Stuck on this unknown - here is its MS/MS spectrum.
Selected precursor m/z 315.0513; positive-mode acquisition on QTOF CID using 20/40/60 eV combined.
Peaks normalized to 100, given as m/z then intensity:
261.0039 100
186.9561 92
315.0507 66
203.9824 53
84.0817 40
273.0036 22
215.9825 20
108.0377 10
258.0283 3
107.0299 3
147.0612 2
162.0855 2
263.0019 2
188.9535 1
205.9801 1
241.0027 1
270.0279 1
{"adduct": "[M+H]+", "neutral_mass": "314.0430", "precursor_ion": "C13H17BrFN2O+", "formula": "C13H16BrFN2O", "groups": "amide; secondary amine; benzene ring; aryl fluoride; aryl bromide", "smiles": "c1c(F)cc(Br)cc1CNC(=O)CNCC1CC1"}
